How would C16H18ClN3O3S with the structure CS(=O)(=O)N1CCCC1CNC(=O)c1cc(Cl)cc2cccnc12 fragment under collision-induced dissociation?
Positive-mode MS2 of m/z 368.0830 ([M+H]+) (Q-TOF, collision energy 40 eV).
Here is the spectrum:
low abundance (0-5%): [84.082	108.012]
less abundant (5-30%): [162.011	162.059]
abundant (30-100%): [190.006]
CCS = 179.7
